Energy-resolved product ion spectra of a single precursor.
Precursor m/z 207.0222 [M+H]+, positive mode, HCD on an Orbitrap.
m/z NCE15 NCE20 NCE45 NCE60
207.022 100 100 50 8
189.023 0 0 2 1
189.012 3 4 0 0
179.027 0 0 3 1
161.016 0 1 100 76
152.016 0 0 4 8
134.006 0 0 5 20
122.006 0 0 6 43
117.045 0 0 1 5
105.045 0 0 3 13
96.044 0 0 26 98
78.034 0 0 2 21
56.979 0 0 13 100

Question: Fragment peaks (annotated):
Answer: 161.016 C8H5N2S+, 78.034 C5H4N+
Question: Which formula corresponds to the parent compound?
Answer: C9H6N2O2S
Question: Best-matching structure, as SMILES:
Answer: O=C(O)c1csc(-c2ccccn2)n1
